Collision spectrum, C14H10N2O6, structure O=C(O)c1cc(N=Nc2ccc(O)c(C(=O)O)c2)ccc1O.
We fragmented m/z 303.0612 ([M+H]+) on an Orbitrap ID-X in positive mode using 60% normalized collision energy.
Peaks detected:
Faint: 80.013 / 107.013 / 126.046 / 137.012 / 143.060 / 154.042 / 185.035
Moderate: 63.023 / 81.033 / 137.024 / 155.049 / 155.061 / 182.037 / 183.056 / 211.051
Intense: 91.018 / 119.013
